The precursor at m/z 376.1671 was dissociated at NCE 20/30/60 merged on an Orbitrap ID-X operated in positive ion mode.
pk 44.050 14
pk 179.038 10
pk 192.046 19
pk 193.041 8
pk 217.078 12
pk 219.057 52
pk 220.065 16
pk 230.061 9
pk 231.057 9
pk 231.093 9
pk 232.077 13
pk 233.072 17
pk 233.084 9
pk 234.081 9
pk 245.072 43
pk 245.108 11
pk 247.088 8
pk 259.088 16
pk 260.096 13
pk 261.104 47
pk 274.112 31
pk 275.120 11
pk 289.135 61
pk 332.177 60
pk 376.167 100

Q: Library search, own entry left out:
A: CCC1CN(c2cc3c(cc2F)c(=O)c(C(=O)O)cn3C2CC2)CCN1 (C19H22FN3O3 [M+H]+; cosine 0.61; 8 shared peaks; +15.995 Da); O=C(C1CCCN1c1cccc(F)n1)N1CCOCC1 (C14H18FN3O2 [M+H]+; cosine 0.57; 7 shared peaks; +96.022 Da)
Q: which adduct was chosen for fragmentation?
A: [M+H]+
Q: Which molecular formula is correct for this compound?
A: C19H22FN3O4
Q: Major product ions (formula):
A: 332.177 C18H23FN3O2+, 289.135 C16H18FN2O2+, 219.057 C11H8FN2O2+
Q: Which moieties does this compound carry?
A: carboxylic acid; methoxy; secondary amine; aniline nitrogen; benzene ring; pyridine; piperazine
Q: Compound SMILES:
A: COc1c(N2CCNC(C)C2)c(F)cc2c(=O)c(C(=O)O)cn(C3CC3)c12
Q: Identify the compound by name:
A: Gatifloxacin
